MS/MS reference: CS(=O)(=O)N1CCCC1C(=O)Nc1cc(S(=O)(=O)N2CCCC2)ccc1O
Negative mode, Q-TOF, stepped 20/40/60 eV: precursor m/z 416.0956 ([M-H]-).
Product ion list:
productMz:63.9632 | y:4 | assignment:O2S-; productMz:78.9865 | y:13 | assignment:CH3O2S-; productMz:107.0378 | y:4 | assignment:C6H5NO-; productMz:123.0329 | y:5; productMz:133.0172 | y:8 | assignment:C7H3NO2-; productMz:170.9992 | y:6; productMz:197.9870 | y:3 | assignment:C7H4NO4S-; productMz:202.0756 | y:28;
productMz:204.0908 | y:38; productMz:241.0658 | y:25 | assignment:C10H13N2O3S-; productMz:267.0443 | y:14 | assignment:C11H11N2O4S-; productMz:336.1033 | y:57 | assignment:C15H18N3O4S-; productMz:338.1193 | y:80 | assignment:C15H20N3O4S-; productMz:416.0959 | y:100 | assignment:C16H22N3O6S2-
